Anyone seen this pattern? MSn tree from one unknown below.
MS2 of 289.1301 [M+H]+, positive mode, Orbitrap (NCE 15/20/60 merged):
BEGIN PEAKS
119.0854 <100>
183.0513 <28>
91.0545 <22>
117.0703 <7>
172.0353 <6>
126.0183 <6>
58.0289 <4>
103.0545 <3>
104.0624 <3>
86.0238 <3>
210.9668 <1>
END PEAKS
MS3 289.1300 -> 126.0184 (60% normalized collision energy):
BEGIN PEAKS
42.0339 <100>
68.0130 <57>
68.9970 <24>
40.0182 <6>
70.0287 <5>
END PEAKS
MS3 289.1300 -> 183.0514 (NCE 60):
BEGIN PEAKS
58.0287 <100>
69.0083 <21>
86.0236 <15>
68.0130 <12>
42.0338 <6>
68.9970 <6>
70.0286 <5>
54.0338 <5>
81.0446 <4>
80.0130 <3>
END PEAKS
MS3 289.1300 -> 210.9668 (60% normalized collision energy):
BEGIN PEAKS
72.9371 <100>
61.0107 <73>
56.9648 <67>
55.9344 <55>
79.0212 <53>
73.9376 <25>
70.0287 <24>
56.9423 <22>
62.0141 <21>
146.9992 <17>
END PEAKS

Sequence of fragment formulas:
C14H17N4O3+ -(C8H10)-> C6H7N4O3+
Write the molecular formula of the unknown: C14H16N4O3. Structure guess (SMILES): Cc1cccc(C)c1CNC(=O)c1cn(CC(=O)O)nn1.
